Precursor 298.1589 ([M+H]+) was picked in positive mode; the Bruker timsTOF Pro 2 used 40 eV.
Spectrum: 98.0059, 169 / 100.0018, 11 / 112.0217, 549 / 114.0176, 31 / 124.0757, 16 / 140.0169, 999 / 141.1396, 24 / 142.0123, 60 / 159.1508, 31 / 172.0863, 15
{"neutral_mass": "297.1511", "formula": "C14H23N3O2S", "smiles": "CCC(O)CN1CCN(C(=O)CCc2nccs2)CC1"}
